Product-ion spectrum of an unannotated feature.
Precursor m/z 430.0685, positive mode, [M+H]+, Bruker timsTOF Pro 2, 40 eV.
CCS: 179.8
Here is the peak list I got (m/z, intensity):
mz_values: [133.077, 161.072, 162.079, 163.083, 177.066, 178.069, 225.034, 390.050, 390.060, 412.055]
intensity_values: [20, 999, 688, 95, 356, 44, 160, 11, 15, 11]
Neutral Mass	429.0606
Precursor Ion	C17H15F3N3O5S+
Fragments	162.079 C9H10N2O+
Formula	C17H14F3N3O5S
Rdbe	11
Groups	carboxylic acid; aniline nitrogen; sulfonamide; benzene ring; imidazole; trifluoromethyl
Smiles	Cn1c(=O)n(C)c2cc(S(=O)(=O)Nc3ccc(C(=O)O)c(C(F)(F)F)c3)ccc21
